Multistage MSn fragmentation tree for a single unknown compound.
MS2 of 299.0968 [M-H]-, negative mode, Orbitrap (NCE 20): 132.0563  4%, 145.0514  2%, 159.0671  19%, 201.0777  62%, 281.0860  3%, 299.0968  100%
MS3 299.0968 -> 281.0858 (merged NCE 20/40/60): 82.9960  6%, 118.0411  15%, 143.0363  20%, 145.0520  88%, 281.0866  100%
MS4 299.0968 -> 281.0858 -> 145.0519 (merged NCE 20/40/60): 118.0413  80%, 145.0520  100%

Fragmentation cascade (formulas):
C15H15N4OS- -(H2O)-> C15H13N4S- -(C8H8S)-> C7H5N4-
Question: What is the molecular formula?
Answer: C15H16N4OS
Question: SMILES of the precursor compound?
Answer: CC(O)(CNc1ncnc2cnccc12)Cc1ccsc1
